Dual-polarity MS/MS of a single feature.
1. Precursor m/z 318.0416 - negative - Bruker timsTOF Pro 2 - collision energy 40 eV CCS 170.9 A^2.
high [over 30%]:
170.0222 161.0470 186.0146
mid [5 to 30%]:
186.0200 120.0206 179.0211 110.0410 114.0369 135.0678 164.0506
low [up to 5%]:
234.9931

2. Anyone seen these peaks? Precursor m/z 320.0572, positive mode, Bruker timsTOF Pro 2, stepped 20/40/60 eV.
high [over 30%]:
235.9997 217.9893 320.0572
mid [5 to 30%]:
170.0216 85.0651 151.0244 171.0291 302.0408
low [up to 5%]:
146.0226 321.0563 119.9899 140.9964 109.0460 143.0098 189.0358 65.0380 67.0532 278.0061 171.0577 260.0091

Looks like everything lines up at 319.0489 from 318.0416 as [M-H]-, 319.0499 from 320.0572 as [M+H]+ neutral.
Q: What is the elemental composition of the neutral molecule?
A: C13H12F3NO3S
Q: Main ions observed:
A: from the [M+H]+ precursor, 302.0408 C13H11F3NO2S+; 170.0216 C8H3F3N+; 143.0098 C7H2F3+; 119.9899 C6H2NS+; 85.0651 C5H9O+
Q: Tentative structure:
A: N#Cc1ccc(S(=O)(=O)CC2CCCO2)cc1C(F)(F)F
Q: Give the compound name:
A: 4-[(oxolan-2-yl)methanesulfonyl]-2-(trifluoromethyl)benzonitrile
